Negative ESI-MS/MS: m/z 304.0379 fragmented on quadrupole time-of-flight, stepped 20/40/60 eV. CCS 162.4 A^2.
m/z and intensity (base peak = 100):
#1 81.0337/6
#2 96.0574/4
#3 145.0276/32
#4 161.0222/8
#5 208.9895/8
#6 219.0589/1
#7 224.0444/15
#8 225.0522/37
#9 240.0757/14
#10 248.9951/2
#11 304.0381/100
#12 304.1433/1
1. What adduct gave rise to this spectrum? [M-H]-
2. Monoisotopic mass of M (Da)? 305.0446
3. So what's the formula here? C11H10F3N3O2S
4. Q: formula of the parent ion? C11H9F3N3O2S-
5. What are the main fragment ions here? 208.9895 C7H4F3O2S-; 145.0276 C7H4F3-
6. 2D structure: Cn1ccc(NS(=O)(=O)c2ccc(C(F)(F)F)cc2)n1
